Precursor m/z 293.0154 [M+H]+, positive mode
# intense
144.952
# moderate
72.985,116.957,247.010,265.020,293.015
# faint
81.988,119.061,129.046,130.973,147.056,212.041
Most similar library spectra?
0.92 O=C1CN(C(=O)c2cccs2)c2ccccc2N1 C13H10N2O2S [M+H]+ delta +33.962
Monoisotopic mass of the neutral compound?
292.0073
Possible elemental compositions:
C7H4F3N6O2P (-1.4 ppm), C11H3ClF2N6 (+1.9 ppm), C13H9ClN2O2S (+2.7 ppm), C13H3F3N2O3 (-5.0 ppm); 68 CHNOPSFCl formulas within 10 ppm
State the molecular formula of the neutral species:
C13H9ClN2O2S
NEUTRAL_LOSSES:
CO (carbon monoxide) to 265.020
Which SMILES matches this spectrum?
O=C1CN(C(=O)c2sccc2Cl)c2ccccc2N1
Title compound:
4-(3-chlorothiophene-2-carbonyl)-1,2,3,4-tetrahydroquinoxalin-2-one
Instrument:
Bruker timsTOF Pro 2
Energy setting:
20/40/60 eV combined
CCS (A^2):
157.9
